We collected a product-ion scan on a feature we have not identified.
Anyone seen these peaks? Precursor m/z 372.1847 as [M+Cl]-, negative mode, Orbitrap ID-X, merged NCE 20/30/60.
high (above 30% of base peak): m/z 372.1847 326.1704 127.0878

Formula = C21H27N3O
Smiles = O=C(NCC1(Cc2ccccc2)CCCCC1)C1CC1c1c[nH]cn1
